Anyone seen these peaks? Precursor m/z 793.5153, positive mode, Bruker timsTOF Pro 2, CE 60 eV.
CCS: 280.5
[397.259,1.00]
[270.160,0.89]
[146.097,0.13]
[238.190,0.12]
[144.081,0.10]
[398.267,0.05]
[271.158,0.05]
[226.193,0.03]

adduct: [2M+H]+
formula: C23H32N4O2
precursor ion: C46H65N8O4+
fragments: 397.259 C23H33N4O2+, 270.160 C16H20N3O+, 238.190 C13H24N3O+, 146.097 C10H12N+, 144.081 C10H10N+
smiles: Cc1cc2ccccc2n1CC(=O)N1CCN(CC(=O)N2CCCCCC2)CC1
